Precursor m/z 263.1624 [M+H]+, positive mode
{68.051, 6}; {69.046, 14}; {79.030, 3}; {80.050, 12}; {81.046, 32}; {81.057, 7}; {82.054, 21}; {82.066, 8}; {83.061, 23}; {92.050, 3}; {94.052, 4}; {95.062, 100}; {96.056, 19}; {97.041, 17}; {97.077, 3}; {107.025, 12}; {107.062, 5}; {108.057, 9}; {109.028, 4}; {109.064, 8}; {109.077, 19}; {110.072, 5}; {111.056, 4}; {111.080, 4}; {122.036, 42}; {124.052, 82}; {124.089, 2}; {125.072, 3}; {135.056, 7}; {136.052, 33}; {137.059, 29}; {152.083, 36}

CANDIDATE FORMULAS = C12H18N6O (+3.5 ppm), C11H23ClN4O (-3.5 ppm), C7H18F4N6 (+8.5 ppm), C11H22N2O5 (+8.6 ppm), C9H22N6OS (-9.4 ppm); 12 CHNOPSFCl formulas within 10 ppm
FORMULA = C12H18N6O
PRECURSOR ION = C12H19N6O+
FRAGMENTS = 152.083 C7H10N3O+; 136.052 C6H6N3O+; 124.052 C5H6N3O+; 122.036 C5H4N3O+; 95.062 C5H7N2+
NAME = 3-(3-ethyl-1-methyl-1H-pyrazol-4-yl)-1-[(3-methyl-1H-pyrazol-4-yl)methyl]urea
SMILES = CCc1nn(C)cc1NC(=O)NCc1c[nH]nc1C
INSTRUMENT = Bruker timsTOF Pro 2
COLLISION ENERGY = 60 eV
CCS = 165.2
